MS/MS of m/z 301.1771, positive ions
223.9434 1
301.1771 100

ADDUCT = [M+H]+
NEUTRAL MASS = 300.1699
FORMULA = C15H20N6O
INSTRUMENT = Orbitrap ID-X
COLLISION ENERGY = NCE 15%
